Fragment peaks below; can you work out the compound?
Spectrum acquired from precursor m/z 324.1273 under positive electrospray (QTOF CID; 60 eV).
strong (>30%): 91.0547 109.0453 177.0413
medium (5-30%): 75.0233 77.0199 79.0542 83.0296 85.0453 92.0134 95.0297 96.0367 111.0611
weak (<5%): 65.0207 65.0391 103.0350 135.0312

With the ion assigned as [M+H]+, the free molecule has mass 324.1273 - 1.0073 = 323.1200.
10 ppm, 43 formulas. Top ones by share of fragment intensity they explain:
C11H16F3N5O3 -1.5 ppm, 100%
C14H15F2N5O2 +2.0 ppm, 100%
C12H20F2N3O3P -3.1 ppm, 100%
C9H16ClF2N9 +4.6 ppm, 100%
Fragment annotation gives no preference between C14H15F2N5O2 and C11H16F3N5O3; C14H15F2N5O2 is the formula (+2.0 ppm, RDBE 9).
Working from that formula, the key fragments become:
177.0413 C7H5N4O2+, loss of C7H11F2N
109.0453 C7H6F+, loss of C7H10FN5O2
95.0297 C6H4F+, loss of C8H12FN5O2
91.0547 C7H7+, loss of C7H9F2N5O2
85.0453 C5H6F+, loss of C9H10FN5O2
83.0296 C5H4F+, loss of C9H12FN5O2
79.0542 C6H7+, loss of C8H9F2N5O2
77.0199 C3H3F2+, loss of C11H13N5O2
75.0233 C6H3+, loss of C8H13F2N5O2
Annotated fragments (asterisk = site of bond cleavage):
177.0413 *C(=O)c1n[nH]c2c(=O)n(C)cnc12
Note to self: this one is Cn1cnc2c(C(=O)NCC34CCCC3C4(F)F)n[nH]c2c1=O, C14H15F2N5O2.
